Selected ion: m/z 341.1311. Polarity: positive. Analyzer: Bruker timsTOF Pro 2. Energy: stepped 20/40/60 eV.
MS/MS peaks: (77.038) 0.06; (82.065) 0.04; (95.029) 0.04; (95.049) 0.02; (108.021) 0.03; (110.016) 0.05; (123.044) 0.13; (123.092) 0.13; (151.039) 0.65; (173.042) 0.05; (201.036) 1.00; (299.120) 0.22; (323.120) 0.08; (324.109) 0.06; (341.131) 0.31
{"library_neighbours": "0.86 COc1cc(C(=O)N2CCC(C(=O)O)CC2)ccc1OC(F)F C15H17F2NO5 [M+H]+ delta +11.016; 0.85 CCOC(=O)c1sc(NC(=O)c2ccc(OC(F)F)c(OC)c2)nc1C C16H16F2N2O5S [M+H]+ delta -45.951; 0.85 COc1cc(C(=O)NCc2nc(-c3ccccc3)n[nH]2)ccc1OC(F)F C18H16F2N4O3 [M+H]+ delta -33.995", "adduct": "[M+H]+", "formula": "C16H18F2N2O4", "fragments": "299.120 C14H17F2N2O3+, 201.036 C9H7F2O3+, 151.039 C8H7O3+, 123.092 C7H11N2+, 123.044 C7H7O2+", "smiles": "COc1cc(C(=O)N2C3CCC2CC(=O)NC3)ccc1OC(F)F"}
